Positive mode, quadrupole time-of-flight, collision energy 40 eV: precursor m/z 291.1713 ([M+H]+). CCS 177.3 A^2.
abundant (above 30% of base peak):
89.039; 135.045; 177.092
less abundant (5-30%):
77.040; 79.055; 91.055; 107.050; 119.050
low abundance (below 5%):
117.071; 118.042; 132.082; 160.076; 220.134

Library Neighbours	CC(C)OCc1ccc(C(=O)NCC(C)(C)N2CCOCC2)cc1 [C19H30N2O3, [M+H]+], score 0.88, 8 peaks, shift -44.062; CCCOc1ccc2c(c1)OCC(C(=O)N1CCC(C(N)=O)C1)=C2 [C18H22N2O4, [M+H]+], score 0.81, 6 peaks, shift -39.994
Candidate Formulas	C9H22N8OS (+1.0 ppm), C15H27ClO3 (-2.9 ppm), C16H22N2O3 (+3.4 ppm), C13H23F5O (-9.9 ppm); 16 CHNOPSFCl formulas within 10 ppm
Formula	C16H22N2O3
Smiles	CC(C)OCc1ccc(C(=O)N2CCNC(=O)CC2)cc1
